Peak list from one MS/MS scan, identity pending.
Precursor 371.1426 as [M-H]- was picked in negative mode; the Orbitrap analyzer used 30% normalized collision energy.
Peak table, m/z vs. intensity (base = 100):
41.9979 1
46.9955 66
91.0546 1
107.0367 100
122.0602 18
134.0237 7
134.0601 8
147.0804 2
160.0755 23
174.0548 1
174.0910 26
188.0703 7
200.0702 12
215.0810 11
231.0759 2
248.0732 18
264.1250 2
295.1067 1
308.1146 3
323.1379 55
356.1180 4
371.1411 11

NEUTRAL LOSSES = CH4S (methanethiol) to 323.1379
FORMULA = C20H24N2O3S
SMILES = COc1ccc(NC(=O)C(CCSC)NC(=O)c2ccc(C)cc2)cc1
